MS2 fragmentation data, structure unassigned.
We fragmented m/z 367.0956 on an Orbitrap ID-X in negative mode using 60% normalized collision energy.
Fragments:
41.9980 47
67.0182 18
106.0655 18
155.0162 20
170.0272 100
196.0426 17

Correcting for [M+HCOO]-, the parent compound comes out at 367.0956 - 44.9982 = 322.0974 Da.
Formula: C15H18N2O4S, -4.1 ppm, RDBE 8 (one of 35 candidates at 5 ppm).
Assign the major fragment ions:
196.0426 C9H10NO2S-, loss of C7H9NO4
170.0272 C7H8NO2S-, loss of C9H11NO4
155.0162 C7H7O2S-, loss of C9H12N2O4
106.0655 C7H8N-, loss of C9H11NO6S
67.0182 C4H3O-, loss of C12H16N2O5S
41.9980 CNO-, loss of C15H19NO5S; cyanate
Top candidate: N-(3-{[(4-methylphenyl)sulfonyl]amino}propyl)-2-furamide, C15H18N2O4S, SMILES Cc1ccc(S(=O)(=O)NCCCNC(=O)c2ccco2)cc1
Heads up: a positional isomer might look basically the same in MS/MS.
